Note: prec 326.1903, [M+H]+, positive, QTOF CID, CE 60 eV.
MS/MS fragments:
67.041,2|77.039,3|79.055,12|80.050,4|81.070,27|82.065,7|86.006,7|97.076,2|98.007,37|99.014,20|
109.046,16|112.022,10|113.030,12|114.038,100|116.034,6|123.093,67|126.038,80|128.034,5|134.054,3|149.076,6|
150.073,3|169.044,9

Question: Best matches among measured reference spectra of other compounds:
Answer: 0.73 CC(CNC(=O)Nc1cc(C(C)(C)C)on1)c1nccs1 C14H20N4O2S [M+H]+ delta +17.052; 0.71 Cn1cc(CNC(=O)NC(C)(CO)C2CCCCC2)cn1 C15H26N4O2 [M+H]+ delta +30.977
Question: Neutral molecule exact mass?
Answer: 325.1824
Question: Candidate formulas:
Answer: C16H27N3O2S (+1.9 ppm), C21H24FNO (-3.6 ppm), C13H26ClF2N5 (-4.5 ppm), C13H25F2N3O4 (+5.3 ppm); 26 CHNOPSFCl formulas within 10 ppm
Question: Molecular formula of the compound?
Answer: C16H27N3O2S
Question: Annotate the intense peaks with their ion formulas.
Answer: 126.038 C6H8NS+; 123.093 C7H11N2+; 114.038 C5H8NS+; 113.030 C5H7NS+; 99.014 C4H5NS+; 98.007 C4H4NS+; 81.070 C6H9+; 79.055 C6H7+
Question: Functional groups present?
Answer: urea, thiazole
Question: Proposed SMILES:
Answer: CC(C)OC1CCC(NC(=O)NCC(C)c2nccs2)CC1
